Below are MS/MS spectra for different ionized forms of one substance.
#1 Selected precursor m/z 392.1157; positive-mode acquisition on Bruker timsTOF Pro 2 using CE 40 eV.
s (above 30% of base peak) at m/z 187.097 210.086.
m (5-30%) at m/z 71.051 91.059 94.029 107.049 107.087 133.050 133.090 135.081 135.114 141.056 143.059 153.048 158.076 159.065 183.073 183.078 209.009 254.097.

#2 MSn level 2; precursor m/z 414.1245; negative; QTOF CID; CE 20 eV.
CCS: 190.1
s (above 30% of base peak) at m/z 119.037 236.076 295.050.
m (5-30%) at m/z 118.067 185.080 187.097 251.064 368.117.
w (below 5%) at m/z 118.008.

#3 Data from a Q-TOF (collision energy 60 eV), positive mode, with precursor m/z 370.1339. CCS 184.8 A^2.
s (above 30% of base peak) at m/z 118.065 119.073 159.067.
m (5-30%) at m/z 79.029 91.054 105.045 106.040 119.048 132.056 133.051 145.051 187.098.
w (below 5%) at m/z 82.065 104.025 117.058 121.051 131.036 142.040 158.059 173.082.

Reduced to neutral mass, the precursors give 369.1265 from 392.1157 as [M+Na]+; 369.1263 from 414.1245 as [M+HCOO]-; 369.1266 from 370.1339 as [M+H]+.
Which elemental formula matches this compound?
C18H19N5O2S
Key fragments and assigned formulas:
from the [M+HCOO]- precursor, 368.117 C18H18N5O2S-; 236.076 C12H14NO2S-; 119.037 C5H3N4-; 118.067 C8H8N-
Write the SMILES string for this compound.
N#Cc1ccc(N2CCCC(S(=O)(=O)N3CCc4ccccc43)C2)nn1
Library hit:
6-[3-(2,3-dihydro-1H-indole-1-sulfonyl)piperidin-1-yl]pyridazine-3-carbonitrile
